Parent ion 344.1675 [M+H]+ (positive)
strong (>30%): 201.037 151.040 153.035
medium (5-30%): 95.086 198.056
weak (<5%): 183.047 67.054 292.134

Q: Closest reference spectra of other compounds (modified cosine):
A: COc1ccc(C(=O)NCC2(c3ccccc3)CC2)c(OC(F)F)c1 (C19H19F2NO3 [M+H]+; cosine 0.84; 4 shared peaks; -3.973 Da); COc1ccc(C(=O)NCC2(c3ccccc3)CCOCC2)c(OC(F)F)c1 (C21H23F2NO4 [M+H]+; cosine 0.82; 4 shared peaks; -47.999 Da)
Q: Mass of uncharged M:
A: 343.1595
Q: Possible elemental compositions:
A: C10H23F2N7O2S (+0.1 ppm), C17H23F2NO4 (+2.1 ppm), C17H24ClF2N3 (-7.2 ppm), C15H23ClFN5O (+7.9 ppm), C14H23FN5O2P (+8.4 ppm); 47 CHNOPSFCl formulas within 10 ppm
Q: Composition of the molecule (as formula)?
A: C17H23F2NO4
Q: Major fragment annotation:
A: 201.037 C9H7F2O3+; 198.056 C9H9FNO3+; 95.086 C7H11+
Q: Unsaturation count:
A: 6
Q: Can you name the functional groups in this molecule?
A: amide, methoxy, benzene ring
Q: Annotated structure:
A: COc1ccc(C(=O)NCC2(OC)CCCCC2)c(OC(F)F)c1
Q: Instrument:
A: Bruker timsTOF Pro 2
Q: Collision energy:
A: 40 eV
Q: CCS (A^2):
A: 176.0
